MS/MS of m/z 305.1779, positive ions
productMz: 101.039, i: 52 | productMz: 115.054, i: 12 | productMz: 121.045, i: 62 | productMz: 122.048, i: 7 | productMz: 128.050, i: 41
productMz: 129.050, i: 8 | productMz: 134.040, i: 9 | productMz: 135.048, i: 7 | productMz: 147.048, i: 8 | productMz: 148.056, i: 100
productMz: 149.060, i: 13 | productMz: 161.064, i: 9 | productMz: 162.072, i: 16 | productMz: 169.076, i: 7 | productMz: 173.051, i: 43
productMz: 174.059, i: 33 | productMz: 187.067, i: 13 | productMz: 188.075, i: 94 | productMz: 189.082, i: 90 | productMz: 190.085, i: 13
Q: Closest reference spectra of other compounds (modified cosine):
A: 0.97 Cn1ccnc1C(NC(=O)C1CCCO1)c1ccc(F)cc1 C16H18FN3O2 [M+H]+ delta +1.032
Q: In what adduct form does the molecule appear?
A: [M+H]+
Q: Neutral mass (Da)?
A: 304.1699
Q: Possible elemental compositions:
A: C15H28O4S (-0.7 ppm), C13H22F2N4O2 (-1.5 ppm), C16H21FN4O (+2.2 ppm), C16H24N4S (-5.1 ppm), C17H30Cl2 (-6.0 ppm); 17 CHNOPSFCl formulas within 10 ppm
Q: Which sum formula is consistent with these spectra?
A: C16H21FN4O
Q: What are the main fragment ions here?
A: 189.082 C11H10FN2+; 188.075 C11H9FN2+; 187.067 C11H8FN2+; 174.059 C10H7FN2+; 173.051 C10H6FN2+; 169.076 C11H9N2+; 135.048 C8H6FN+; 134.040 C8H5FN+
Q: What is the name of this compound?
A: 1-[(3-fluorophenyl)(1-methyl-1H-imidazol-2-yl)methyl]-3-(2-methylpropyl)urea
Q: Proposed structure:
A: CC(C)CNC(=O)NC(c1cccc(F)c1)c1nccn1C
Q: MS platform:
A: Bruker timsTOF Pro 2
Q: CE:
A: 60 eV
Q: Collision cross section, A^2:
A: 173.7
